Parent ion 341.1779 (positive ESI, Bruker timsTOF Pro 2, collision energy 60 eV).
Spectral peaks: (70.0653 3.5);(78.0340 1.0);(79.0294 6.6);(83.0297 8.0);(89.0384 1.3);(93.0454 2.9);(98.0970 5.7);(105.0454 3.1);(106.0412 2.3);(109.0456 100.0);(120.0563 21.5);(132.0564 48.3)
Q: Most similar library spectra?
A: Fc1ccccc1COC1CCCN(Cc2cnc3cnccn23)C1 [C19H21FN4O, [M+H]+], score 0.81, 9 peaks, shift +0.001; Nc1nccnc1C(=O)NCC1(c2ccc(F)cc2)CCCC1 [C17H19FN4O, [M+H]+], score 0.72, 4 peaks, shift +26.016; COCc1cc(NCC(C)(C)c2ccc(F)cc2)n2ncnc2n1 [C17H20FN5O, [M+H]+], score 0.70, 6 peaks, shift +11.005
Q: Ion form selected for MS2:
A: [M+H]+
Q: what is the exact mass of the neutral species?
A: 340.1699
Q: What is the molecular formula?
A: C19H21FN4O
Q: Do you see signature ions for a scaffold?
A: 109.0456 = fluorobenzyl
Q: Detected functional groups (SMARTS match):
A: tertiary amine, benzene ring, piperidine, imidazole, aryl fluoride
Q: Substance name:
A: 4-[(4-fluorophenyl)methoxy]-1-({imidazo[1,2-a]pyrazin-3-yl}methyl)piperidine
Q: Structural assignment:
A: Fc1ccc(COC2CCN(Cc3cnc4cnccn34)CC2)cc1
